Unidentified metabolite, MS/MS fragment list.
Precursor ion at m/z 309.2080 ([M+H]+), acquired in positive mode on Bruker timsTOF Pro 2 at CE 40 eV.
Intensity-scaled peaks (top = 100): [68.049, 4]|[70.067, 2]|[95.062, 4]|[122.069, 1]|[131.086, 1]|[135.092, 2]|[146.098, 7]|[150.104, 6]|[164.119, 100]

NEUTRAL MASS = 308.2001
PRECURSOR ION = C19H25N4+
FRAGMENTS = 164.119 C9H14N3+; 150.104 C8H12N3+; 146.098 C10H12N+
DIAGNOSTIC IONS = 70.067 = pyrrolinium (proline/pyrrolidine immonium)
FORMULA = C19H24N4
RDBE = 10
GROUPS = secondary amine, aniline nitrogen, benzene ring, pyrrolidine, pyrimidine
SMILES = c1ccc2c(c1)CCCC2NCc1cnc(N2CCCC2)nc1
